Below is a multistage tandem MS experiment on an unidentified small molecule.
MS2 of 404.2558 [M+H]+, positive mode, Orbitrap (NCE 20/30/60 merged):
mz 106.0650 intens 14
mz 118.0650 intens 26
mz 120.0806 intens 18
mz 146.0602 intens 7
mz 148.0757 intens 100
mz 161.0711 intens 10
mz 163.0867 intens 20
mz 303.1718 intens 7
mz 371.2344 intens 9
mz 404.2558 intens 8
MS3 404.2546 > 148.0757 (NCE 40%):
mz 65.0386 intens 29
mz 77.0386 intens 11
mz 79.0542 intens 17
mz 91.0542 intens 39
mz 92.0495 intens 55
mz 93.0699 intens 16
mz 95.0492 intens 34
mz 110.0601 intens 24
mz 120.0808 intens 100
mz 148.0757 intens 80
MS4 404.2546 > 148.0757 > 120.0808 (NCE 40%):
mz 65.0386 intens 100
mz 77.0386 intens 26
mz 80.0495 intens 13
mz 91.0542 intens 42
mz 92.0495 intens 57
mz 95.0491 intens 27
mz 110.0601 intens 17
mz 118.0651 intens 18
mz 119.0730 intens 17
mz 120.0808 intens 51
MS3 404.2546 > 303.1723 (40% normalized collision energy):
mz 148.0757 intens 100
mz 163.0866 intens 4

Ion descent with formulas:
C22H34N3O4+ -(C13H24N2O3)-> C9H10NO+ -(CO)-> C8H10N+
C22H34N3O4+ -(C5H11NO)-> C17H23N2O3+
1. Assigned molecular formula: C22H33N3O4
2. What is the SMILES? c1nc(CCC(=O)NO)ccc1CNC(C(=O)OC1CCCC1)C1CCCCC1
3. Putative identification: HDAC-IN-3
